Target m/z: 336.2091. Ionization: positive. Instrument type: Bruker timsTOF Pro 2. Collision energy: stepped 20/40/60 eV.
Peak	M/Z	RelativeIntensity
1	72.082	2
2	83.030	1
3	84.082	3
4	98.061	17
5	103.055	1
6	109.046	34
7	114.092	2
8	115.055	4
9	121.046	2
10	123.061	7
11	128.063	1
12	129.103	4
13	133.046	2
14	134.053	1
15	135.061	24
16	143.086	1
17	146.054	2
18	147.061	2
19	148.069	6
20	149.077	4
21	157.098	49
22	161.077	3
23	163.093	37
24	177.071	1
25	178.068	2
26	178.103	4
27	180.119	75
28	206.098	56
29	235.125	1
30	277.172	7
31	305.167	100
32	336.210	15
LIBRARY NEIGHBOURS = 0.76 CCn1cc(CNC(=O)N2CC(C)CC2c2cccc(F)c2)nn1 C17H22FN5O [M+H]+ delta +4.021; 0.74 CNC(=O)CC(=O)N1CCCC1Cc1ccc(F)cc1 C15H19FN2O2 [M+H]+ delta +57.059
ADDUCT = [M+H]+
NEUTRAL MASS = 335.2009
FORMULA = C18H26FN3O2
NEUTRAL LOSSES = CH5N (methylamine) to 305.167
SMILES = CNC(=O)C(C)(C)CNC(=O)N1CCC(c2cccc(F)c2)CC1
